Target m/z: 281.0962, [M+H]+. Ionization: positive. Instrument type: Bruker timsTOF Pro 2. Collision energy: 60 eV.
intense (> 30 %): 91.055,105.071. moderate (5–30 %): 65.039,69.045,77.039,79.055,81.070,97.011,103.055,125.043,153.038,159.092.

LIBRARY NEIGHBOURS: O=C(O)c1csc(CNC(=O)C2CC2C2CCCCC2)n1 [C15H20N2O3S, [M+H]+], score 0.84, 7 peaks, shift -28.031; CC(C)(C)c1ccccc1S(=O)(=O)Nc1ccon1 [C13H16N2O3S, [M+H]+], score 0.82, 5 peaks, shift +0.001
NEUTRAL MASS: 280.0882
FORMULA: C13H16N2O3S
FRAGMENTS: 105.071 C8H9+, 103.055 C8H7+, 91.055 C7H7+, 77.039 C6H5+, 69.045 C3H5N2+
DIAGNOSTIC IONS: 77.039 = phenyl
SMILES: Cc1nc(C(C)S(=O)(=O)c2ccc(C)c(C)c2)no1
